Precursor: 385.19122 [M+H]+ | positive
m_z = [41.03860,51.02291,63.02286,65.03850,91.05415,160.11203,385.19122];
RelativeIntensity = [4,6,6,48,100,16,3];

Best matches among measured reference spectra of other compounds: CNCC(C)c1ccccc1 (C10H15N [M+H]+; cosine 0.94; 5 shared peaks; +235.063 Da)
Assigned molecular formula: C25H24N2O2
Composition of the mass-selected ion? C25H25N2O2+
Product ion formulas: 160.11203 C11H14N+; 91.05415 C7H7+; 65.03850 C5H5+
Do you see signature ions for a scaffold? 91.05415 = benzyl/tropylium
What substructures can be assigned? amide; ketone; tertiary amine; benzene ring; pyrrolidine
What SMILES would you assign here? O=C(c1ccccc1)c1ccccc1NC(=O)C1CCCN1Cc1ccccc1
Instrument: Orbitrap ID-X, MSn scans merged into one pseudo-MS2
Which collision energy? merged NCE 20/30/40/60
